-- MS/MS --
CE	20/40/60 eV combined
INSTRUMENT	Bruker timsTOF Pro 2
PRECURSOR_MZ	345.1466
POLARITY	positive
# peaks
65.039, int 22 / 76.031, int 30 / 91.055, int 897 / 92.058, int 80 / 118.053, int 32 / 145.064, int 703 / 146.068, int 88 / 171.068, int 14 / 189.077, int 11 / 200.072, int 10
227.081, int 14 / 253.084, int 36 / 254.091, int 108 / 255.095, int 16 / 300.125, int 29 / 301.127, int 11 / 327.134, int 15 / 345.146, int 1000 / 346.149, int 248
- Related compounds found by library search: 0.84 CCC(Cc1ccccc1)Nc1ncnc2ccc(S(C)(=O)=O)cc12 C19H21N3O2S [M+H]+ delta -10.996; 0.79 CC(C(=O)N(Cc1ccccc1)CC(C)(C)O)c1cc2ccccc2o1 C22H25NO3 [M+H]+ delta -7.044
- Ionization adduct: [M+H]+
- Candidate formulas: C8H19ClF2N10O (-1.9 ppm), C19H16N6O (+2.2 ppm), C14H16F4N6 (+6.0 ppm), C15H24ClF3O3 (+7.9 ppm), C14H29ClO5S (-9.0 ppm); 69 CHNOPSFCl formulas within 10 ppm
- Chemical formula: C19H16N6O
- Major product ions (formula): 254.091 C12H10N6O+; 253.084 C12H9N6O+; 91.055 C7H7+
- Are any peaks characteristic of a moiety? 91.055 = benzyl/tropylium
- Deduced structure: O=C(Nc1ccn(Cc2ccccc2)n1)c1ccc(-n2cnnc2)cc1
- Known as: N-(1-benzyl-1H-pyrazol-3-yl)-4-(4H-1,2,4-triazol-4-yl)benzamide
